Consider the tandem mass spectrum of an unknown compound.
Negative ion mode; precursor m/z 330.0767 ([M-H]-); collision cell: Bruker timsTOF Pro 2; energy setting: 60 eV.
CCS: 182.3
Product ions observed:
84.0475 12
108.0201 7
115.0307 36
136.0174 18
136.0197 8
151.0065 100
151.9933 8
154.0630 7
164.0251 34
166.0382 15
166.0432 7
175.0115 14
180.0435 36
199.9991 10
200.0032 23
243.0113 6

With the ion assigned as [M-H]-, the free molecule has mass 330.0767 + 1.0073 = 331.0840.
Taking C15H14ClN5O2 from the 75 candidates at 10 ppm (+1.1 ppm error, RDBE 11).
Diagnostic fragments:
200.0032 C10H3ClN3-, loss of C5H10N2O2
164.0251 C10H2N3-, loss of C5H11ClN2O2
108.0201 C4H2N3O-, loss of C11H11ClN2O
Record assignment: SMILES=N#Cc1ccc(-n2ccc(NC(=O)N3CCC(O)C3)n2)c(Cl)c1; formula=C15H14ClN5O2
